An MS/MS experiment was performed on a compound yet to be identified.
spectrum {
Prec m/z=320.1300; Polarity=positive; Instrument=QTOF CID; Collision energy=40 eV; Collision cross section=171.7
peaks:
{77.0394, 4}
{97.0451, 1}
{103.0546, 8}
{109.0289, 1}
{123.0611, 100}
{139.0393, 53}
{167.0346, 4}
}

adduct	[M+H]+
fragments	139.0393 C7H7O3+; 123.0611 C8H8F+; 103.0546 C8H7+
formula	C17H18FNO4
smiles	Cc1cc(F)ccc1CN(C)C(=O)COc1c(C)occc1=O
